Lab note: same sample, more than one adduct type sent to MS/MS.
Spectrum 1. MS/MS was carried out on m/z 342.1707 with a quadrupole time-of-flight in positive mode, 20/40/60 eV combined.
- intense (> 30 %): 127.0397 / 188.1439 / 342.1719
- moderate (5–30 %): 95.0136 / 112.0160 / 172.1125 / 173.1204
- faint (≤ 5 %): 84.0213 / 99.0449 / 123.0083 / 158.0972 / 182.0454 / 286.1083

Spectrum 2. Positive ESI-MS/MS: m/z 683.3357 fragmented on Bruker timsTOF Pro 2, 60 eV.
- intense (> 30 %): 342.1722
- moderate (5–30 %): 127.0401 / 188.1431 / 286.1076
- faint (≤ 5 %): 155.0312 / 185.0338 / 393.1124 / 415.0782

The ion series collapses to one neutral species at 341.1634 from 342.1707 as [M+H]+; 341.1642 from 683.3357 as [2M+H]+.
{"formula": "C20H23NO4", "fragments": "from the [2M+H]+ precursor, 342.1722 C20H24NO4+; 286.1076 C16H16NO4+; 188.1431 C13H18N+; 127.0401 C6H7O3+", "smiles": "COc1coc(C(=O)N2CCc3ccc(C(C)(C)C)cc3C2)cc1=O", "name": "2-(7-tert-butyl-1,2,3,4-tetrahydroisoquinoline-2-carbonyl)-5-methoxy-4H-pyran-4-one"}
